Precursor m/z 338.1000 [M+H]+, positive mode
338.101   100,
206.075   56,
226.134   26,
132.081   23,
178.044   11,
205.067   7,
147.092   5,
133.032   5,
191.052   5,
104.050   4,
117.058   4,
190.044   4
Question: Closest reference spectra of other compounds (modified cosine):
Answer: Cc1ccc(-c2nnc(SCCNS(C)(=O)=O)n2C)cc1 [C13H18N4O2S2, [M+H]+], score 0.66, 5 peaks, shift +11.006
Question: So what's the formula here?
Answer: C15H19N3O2S2
Question: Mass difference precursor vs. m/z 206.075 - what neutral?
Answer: C5H8O2S
Question: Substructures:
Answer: sulfone; thioether; benzene ring
Question: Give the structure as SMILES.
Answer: c1(CC)ccc(-c2nnc(SCC3(C)CS(=O)(=O)C3)[nH]2)cc1
Question: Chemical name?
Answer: 3-({[5-(4-ethylphenyl)-4H-1,2,4-triazol-3-yl]sulfanyl}methyl)-3-methyl-1lambda6-thietane-1,1-dione
Question: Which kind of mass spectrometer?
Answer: Bruker timsTOF Pro 2
Question: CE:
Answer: stepped 20/40/60 eV
Question: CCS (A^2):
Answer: 179.6
